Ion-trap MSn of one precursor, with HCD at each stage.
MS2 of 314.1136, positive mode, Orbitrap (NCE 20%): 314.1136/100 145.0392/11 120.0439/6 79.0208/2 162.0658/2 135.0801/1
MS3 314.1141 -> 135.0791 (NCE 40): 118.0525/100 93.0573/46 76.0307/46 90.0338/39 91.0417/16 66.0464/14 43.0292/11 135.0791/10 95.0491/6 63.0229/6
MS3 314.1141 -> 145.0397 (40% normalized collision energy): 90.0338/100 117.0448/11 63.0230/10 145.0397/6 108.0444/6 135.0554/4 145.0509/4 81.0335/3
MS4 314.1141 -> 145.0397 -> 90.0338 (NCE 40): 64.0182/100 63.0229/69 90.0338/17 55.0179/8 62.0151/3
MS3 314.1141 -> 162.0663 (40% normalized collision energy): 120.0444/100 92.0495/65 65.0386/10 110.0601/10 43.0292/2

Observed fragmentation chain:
C16H16N3O4+ -(C9H7O4)-> C7H9N3+
C16H16N3O4+ -(C8H11NO3)-> C8H5N2O+ -(C2HNO)-> C6H4N+
C16H16N3O4+ -(C8H8O3)-> C8H8N3O+
Question: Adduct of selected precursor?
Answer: [M+H]+
Question: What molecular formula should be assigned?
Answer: C16H15N3O4
Question: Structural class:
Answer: Depsides and depsidones
Question: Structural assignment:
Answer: NC(N)=Nc1ccc(C(=O)Oc2ccc(CC(=O)O)cc2)cc1
